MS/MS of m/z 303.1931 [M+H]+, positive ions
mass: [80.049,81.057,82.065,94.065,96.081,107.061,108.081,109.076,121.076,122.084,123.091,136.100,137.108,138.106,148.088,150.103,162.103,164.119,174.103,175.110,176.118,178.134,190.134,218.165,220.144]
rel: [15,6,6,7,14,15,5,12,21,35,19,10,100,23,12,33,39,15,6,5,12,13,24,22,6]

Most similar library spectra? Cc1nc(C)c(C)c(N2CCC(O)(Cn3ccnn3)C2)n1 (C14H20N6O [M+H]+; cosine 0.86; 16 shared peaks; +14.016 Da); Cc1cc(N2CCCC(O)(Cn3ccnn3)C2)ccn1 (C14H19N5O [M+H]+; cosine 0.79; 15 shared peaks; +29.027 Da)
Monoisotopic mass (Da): 302.1855
Formulas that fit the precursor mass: C15H22N6O (+1.0 ppm), C14H26N2O5 (+5.5 ppm), C17H31ClS (+7.7 ppm), C19H26O3 (-7.8 ppm), C15H27FN2OS (+10.0 ppm); 16 CHNOPSFCl formulas within 10 ppm
Which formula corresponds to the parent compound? C15H22N6O
Write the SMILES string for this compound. C1(O)(Cn2ccnn2)CCCN(c2nc(C)nc(C)c2C)C1
Which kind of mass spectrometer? Bruker timsTOF Pro 2
Energy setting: 60 eV
Collision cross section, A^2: 164.7
